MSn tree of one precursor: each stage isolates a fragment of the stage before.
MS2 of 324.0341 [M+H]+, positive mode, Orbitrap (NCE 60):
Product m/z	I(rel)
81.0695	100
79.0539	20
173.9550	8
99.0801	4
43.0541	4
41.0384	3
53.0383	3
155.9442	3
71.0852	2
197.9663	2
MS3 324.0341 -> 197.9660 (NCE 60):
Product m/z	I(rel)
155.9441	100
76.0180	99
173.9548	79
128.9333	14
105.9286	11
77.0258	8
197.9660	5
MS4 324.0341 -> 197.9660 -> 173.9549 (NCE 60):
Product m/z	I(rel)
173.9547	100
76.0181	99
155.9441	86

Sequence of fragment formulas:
C13H15BrN3O2+ -(C7H10O2)-> C6H5BrN3+
Formula: C13H14BrN3O2
Smiles: CC1(C)CCC(c2nc(-c3ccc(Br)cn3)no2)O1
